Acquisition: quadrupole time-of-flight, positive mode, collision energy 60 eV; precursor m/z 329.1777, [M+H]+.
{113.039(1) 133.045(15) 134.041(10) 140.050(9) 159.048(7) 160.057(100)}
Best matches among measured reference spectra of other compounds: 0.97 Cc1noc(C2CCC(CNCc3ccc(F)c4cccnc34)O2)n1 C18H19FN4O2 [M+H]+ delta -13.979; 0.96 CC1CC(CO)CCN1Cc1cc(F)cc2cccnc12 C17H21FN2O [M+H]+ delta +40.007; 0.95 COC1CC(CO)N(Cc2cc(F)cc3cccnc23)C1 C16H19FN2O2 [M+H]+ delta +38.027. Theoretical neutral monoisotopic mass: 328.1699. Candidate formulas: C20H25ClN2 (-0.6 ppm), C18H21FN4O (+1.5 ppm), C10H20N10O3 (-4.8 ppm), C11H18F2N10 (+6.2 ppm), C13H28O9 (-8.9 ppm); 40 CHNOPSFCl formulas within 10 ppm. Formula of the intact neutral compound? C18H21FN4O. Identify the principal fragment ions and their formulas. 160.057 C10H7FN+, 159.048 C10H6FN+. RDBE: 10. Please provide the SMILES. O=C1NCCN1C1CCN(Cc2ccc(F)c3cccnc23)CC1.
